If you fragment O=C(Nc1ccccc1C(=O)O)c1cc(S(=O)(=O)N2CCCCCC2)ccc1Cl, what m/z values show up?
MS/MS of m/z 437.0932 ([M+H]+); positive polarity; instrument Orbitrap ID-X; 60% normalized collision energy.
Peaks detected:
70.0648	6	C4H8N+
92.0492	14	C6H6N+
98.0962	9	C6H12N+
98.9995	4
110.9995	4	C6H4Cl+
120.0442	66	C7H6NO+
126.9943	9
135.0437	4
137.9869	4	C7H3ClO+
138.9945	100	C7H4ClO+
153.9815	10
154.9894	43
188.1072	3
202.9568	25	C7H4ClO3S+
224.0842	7
